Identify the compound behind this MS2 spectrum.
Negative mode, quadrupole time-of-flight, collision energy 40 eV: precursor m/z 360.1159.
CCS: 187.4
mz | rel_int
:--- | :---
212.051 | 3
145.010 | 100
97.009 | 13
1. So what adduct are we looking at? [M-H]-
2. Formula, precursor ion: C18H16F2N3O3-
3. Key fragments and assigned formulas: 145.010 C6H3F2O2-
4. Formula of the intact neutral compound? C18H17F2N3O3
5. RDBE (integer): 11
6. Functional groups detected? urea; benzene ring; pyridine; pyrrolidine; aryl fluoride
7. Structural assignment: C1C2Oc3c(F)ccc(F)c3OC2CN1C(=O)NCc1ccncc1C
